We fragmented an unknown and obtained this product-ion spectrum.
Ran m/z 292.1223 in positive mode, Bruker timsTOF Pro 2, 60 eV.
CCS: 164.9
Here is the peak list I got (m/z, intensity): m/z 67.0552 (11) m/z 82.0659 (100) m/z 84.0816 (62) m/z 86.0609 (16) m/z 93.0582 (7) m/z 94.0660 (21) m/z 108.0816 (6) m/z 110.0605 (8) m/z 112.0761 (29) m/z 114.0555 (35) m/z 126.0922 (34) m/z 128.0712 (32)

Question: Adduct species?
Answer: [M+H]+
Question: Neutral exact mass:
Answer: 291.1140
Question: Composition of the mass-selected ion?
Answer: C12H22NO5S+
Question: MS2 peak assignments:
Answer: 128.0712 C6H10NO2+, 126.0922 C7H12NO+, 114.0555 C5H8NO2+, 112.0761 C6H10NO+, 94.0660 C6H8N+, 86.0609 C4H8NO+, 84.0816 C5H10N+, 82.0659 C5H8N+
Question: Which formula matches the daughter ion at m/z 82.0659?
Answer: C5H8N+
Question: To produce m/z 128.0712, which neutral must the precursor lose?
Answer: C6H12O3S
Question: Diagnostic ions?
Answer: 84.0816 = tetrahydropyridinium (piperidine type)
Question: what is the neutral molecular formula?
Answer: C12H21NO5S
Question: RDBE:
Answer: 3
Question: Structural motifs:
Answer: carboxylic acid; amide; piperidine
Question: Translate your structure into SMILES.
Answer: CC(C)(C)S(=O)(=O)CC(=O)N1CCC(C(=O)O)CC1
